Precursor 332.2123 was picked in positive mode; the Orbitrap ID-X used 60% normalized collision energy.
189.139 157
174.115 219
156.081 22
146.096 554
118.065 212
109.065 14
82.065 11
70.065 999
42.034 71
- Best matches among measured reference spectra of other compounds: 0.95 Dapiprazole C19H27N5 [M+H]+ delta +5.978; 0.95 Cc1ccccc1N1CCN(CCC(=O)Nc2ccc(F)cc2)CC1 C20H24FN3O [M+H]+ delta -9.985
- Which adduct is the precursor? [M+H]+
- Neutral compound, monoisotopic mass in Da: 331.2048
- Which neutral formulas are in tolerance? C22H25N3 (+0.5 ppm), C14H26F5N3 (+1.0 ppm), C14H29N5O2S (+2.5 ppm), C19H26FN3O (-2.9 ppm), C11H28ClF2N7 (-3.8 ppm); 8 CHNOPSFCl formulas within 5 ppm
- From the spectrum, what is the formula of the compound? C22H25N3
- Give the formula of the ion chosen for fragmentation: C22H26N3+
- Annotate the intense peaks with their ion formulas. 189.139 C12H17N2+; 174.115 C11H14N2+; 146.096 C10H12N+; 118.065 C8H8N+; 70.065 C4H8N+
- Which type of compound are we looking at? Organoheterocyclic compounds > Diazinanes > Piperazines
- Functional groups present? tertiary amine, aniline nitrogen, benzene ring, pyridine, piperazine
- SMILES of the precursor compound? Cc1cccc(N2CCN(CCc3ccc4ccccc4n3)CC2)c1
- Identify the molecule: Centhaquine
